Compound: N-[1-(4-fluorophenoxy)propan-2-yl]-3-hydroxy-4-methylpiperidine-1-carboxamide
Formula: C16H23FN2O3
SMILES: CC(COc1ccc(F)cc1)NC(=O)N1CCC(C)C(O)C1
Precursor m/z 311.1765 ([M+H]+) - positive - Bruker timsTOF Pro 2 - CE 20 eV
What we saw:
98.0971	31.6
116.1076	25.8
142.0871	100.0
170.0984	29.0
199.1447	7.7
311.1766	83.1
